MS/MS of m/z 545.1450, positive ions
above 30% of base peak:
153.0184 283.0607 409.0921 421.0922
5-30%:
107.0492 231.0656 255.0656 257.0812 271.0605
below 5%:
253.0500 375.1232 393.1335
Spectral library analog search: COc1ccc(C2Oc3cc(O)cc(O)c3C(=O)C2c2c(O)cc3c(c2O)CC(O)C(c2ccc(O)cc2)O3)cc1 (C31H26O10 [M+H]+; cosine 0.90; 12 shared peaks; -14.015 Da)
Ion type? [M+H]+
Monoisotopic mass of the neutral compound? 544.1369
Neutral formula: C30H24O10
So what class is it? Biflavonoids and polyflavonoids
Functional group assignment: ketone, phenol, alcohol, benzene ring
Resolved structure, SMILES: O=C1c2c(O)cc(O)cc2OC(c2ccc(O)cc2)C1c1c(O)cc(O)c2c1OC(c1ccc(O)cc1)C(O)C2
Instrument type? Orbitrap ID-X
CE: NCE 20%
